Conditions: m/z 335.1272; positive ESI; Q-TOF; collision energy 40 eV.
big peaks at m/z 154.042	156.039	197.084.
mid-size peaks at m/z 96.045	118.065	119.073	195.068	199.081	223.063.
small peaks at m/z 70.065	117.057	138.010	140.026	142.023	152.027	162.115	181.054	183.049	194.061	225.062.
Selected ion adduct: [M+H]+. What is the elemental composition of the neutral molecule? C16H19ClN4O2. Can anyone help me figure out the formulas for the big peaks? 223.063 C11H12ClN2O+, 197.084 C10H14ClN2+, 154.042 C8H9ClN+, 119.073 C8H9N+, 118.065 C8H8N+. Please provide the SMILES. Cc1cc(CNC(=O)N2CCN(c3ccccc3Cl)CC2)on1.
